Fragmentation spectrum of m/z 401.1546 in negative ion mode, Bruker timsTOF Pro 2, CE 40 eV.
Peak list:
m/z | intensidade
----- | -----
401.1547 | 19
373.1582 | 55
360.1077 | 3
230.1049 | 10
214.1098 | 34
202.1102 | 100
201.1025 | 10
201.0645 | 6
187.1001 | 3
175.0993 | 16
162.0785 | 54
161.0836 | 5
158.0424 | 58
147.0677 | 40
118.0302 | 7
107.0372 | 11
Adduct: [M-H]-
Formula: C19H20F2N6O2
Smiles: CCc1cc(NC2CCCN(c3ccc(OC(F)F)cc3)C2=O)n2ncnc2n1
Name: 1-[4-(difluoromethoxy)phenyl]-3-({5-ethyl-[1,2,4]triazolo[1,5-a]pyrimidin-7-yl}amino)piperidin-2-one
